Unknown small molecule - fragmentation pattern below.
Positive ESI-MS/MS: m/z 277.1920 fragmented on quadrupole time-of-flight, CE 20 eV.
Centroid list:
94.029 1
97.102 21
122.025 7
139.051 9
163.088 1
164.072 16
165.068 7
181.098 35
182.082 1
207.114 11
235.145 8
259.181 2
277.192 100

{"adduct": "[M+H]+", "formula": "C16H24N2O2", "smiles": "CC(C)Oc1ccc(C(=O)N2C(C)CCC2(C)C)nc1"}
